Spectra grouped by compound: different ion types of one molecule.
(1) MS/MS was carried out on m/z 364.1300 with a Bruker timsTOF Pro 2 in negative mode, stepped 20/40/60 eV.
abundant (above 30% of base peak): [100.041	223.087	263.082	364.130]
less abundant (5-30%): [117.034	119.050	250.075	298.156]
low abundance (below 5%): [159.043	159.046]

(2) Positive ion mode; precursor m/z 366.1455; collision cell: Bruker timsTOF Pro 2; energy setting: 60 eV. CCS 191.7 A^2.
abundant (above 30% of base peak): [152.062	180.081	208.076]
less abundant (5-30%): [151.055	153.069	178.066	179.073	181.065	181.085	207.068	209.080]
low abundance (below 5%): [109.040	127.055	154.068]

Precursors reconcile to 365.1373 from 364.1300 as [M-H]-; 365.1382 from 366.1455 as [M+H]+.
{"formula": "C20H19N3O4", "fragments": "from the [M-H]- precursor, 263.082 C16H11N2O2-; 250.075 C15H10N2O2-; 223.087 C14H11N2O-; 117.034 C8H5O-; 100.041 C4H6NO2-", "smiles": "O=C(CN1CCOCC1=O)NC(c1cccnc1)c1cc2ccccc2o1"}
